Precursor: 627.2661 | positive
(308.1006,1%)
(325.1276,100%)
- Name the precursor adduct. [2M+Na]+
- Which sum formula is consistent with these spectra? C15H18N4O3
- Major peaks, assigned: 325.1276 C15H18N4NaO3+
- Which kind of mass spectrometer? Bruker timsTOF Pro 2
- Collision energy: 20/40/60 eV combined
- CCS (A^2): 237.8
